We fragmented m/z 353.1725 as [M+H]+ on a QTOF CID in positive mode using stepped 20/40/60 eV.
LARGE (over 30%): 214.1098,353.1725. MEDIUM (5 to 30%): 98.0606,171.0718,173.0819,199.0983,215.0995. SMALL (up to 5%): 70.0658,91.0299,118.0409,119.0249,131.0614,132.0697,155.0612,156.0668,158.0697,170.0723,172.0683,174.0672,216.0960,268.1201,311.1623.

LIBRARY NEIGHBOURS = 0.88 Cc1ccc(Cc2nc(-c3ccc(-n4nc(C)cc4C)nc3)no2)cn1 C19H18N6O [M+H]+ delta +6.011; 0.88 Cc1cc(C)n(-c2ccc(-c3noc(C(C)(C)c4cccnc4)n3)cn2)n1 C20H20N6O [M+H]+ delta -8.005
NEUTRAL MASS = 352.1648
CANDIDATE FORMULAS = C18H20N6O2 (+1.3 ppm), C14H25FN2O7 (+1.8 ppm), C15H26F6S (-2.0 ppm), C15H30ClN2O3P (-8.6 ppm), C10H21FN8O5 (+9.5 ppm); 58 CHNOPSFCl formulas within 10 ppm
FORMULA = C18H20N6O2
FRAGMENTS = 214.1098 C11H12N5+, 199.0983 C11H11N4+, 98.0606 C5H8NO+
SMILES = CC(=O)N1CCC(c2nc(-c3ccc(-n4nc(C)cc4C)nc3)no2)C1
NAME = 1-(3-{3-[6-(3,5-dimethyl-1H-pyrazol-1-yl)pyridin-3-yl]-1,2,4-oxadiazol-5-yl}pyrrolidin-1-yl)ethan-1-one
